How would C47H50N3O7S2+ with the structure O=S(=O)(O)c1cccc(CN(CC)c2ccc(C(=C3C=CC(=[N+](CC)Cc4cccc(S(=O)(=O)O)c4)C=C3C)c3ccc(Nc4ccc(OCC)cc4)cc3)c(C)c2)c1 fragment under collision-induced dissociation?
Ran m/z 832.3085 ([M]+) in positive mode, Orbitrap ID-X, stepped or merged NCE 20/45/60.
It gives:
mz=460.2407 int=100 | mz=632.2578 int=15 ion=C38H38N3O4S+ | mz=646.2705 int=34
